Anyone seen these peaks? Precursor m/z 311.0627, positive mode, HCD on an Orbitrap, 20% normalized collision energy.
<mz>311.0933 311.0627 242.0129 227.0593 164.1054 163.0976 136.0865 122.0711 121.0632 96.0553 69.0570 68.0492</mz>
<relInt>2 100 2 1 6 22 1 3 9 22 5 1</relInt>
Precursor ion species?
[M+H]+
What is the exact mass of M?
310.0558
Proposed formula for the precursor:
C12H15N4O2S2+
Exercise: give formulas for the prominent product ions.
163.0976 C8H11N4+, 121.0632 C6H7N3+, 96.0553 C4H6N3+
What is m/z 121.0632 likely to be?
C6H7N3+
What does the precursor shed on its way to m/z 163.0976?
C4H4O2S2
MolecularFormula:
C12H14N4O2S2
Q: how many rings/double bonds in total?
8
Groups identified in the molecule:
aniline nitrogen; sulfonamide; piperazine; thiophene; pyrimidine
Structure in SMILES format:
O=S(=O)(c1cccs1)N1CCN(c2ncccn2)CC1
